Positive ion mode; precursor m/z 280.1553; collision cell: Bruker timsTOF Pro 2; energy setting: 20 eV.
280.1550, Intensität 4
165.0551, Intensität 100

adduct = [M+H]+
neutral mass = 279.1471
candidate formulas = C16H17N5 (-1.3 ppm), C15H21NO4 (+3.5 ppm), C9H22N5O3P (+7.2 ppm); 15 CHNOPSFCl formulas within 10 ppm
formula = C15H21NO4
precursor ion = C15H22NO4+
fragments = 165.0551 C9H9O3+
smiles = COc1cccc(C(=O)N2CCOCC(C)C2)c1OC
